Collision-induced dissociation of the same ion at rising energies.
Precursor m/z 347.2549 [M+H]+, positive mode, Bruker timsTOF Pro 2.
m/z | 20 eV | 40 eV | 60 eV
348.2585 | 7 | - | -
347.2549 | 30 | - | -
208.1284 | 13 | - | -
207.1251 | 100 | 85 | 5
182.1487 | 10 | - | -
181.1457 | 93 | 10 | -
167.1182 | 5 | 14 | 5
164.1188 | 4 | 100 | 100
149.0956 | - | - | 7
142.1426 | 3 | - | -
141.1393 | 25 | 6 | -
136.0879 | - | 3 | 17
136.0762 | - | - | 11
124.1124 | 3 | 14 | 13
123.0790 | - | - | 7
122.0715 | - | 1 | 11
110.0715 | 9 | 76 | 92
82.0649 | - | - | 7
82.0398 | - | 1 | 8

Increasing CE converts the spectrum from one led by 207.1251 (C10H15N4O+) to one led by 164.1188 (C9H14N3+).
FRAGMENTS	207.1251 C10H15N4O+, 181.1457 C9H17N4+, 167.1182 C9H15N2O+, 164.1188 C9H14N3+, 141.1393 C8H17N2+, 136.0879 C7H10N3+, 136.0762 C8H10NO+, 124.1124 C8H14N+
FORMULA	C18H30N6O
SMILES	CC(C)C(NC(=O)NC1CCN(C2CC2)CC1)c1nnc2n1CCC2
